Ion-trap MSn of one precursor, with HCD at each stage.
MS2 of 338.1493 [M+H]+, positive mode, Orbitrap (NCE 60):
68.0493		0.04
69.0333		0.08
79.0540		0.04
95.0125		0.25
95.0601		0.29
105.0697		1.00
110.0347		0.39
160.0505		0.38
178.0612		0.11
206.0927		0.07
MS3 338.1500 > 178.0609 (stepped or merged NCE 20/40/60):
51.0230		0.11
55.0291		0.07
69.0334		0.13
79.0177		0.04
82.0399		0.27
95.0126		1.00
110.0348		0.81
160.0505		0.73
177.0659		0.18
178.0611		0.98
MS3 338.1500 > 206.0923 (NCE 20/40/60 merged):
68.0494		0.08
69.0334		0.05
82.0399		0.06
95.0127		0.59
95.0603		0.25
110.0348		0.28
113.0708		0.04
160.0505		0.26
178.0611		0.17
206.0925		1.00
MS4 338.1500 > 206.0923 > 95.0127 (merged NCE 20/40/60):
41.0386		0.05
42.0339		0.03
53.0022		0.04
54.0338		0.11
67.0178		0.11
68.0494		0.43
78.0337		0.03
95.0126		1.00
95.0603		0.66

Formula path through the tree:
C19H20N3O3+ -(C11H12O)-> C8H8N3O2+
C19H20N3O3+ -(C9H8O)-> C10H12N3O2+
1. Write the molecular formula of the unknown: C19H19N3O3
2. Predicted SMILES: c1(CC(=O)N2CCC(c3noc(-c4ccco4)n3)C2)ccccc1C
